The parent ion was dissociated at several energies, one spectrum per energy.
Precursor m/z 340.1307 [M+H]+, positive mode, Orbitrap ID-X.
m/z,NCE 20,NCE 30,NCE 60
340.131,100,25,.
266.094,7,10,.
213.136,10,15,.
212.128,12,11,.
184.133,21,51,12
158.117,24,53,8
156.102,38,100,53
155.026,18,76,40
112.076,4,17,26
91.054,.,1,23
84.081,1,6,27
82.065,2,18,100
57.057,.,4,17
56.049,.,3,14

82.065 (C5H8N+) becomes the base peak at high energy, while 340.131 (C17H23ClNO4+) holds that role at low energy.
What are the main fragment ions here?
213.136 C11H19NO3+, 212.128 C11H18NO3+, 184.133 C10H18NO2+, 158.117 C8H16NO2+, 156.102 C8H14NO2+, 155.026 C8H8ClO+, 112.076 C6H10NO+, 91.054 C7H7+
Give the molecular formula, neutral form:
C17H22ClNO4
Compound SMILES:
CCOC(=O)C1CCN(C(=O)C(C)Oc2cccc(Cl)c2)CC1
